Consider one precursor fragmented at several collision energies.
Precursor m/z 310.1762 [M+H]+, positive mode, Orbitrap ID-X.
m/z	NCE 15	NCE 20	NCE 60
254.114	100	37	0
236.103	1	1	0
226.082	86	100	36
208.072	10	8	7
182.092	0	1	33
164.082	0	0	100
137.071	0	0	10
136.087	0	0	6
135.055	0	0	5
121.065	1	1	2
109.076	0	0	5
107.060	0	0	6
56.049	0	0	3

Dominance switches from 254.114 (C11H16N3O4+) to 164.082 (C8H10N3O+) across the collision energy range.
Fragments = 254.114 C11H16N3O4+; 226.082 C9H12N3O4+; 182.092 C8H12N3O2+; 164.082 C8H10N3O+; 137.071 C7H9N2O+
Formula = C15H23N3O4
Smiles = C(C)(C)(C)OC(=O)N1CCc2c(c(C(=O)OCC)nn2C)C1
